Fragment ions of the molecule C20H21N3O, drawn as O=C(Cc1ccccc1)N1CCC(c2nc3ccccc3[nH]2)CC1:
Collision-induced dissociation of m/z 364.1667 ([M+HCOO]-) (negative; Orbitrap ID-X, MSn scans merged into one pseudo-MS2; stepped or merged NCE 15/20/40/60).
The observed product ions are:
strong (>30%): 200.1190
medium (5-30%): 318.1609 198.1036 169.0771 143.0614
weak (<5%): 170.0723 156.0693 131.0615 130.0536 117.0459 41.9984
